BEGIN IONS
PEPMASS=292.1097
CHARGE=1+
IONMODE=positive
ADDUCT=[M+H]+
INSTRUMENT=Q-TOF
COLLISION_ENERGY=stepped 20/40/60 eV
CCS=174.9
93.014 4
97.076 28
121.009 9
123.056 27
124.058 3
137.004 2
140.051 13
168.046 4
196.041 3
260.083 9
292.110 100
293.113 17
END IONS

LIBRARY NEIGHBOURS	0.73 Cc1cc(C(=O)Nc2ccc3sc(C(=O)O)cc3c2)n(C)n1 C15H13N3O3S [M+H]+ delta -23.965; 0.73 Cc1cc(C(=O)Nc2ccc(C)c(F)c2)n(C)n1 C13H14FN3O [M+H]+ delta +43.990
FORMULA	C14H14FN3O3
FRAGMENTS	260.083 C13H11FN3O2+; 168.046 C8H7FNO2+; 140.051 C7H7FNO+; 123.056 C6H7N2O+; 121.009 C7H2FO+; 97.076 C5H9N2+; 93.014 C6H2F+
SMILES	COC(=O)c1ccc(NC(=O)c2cc(C)nn2C)cc1F
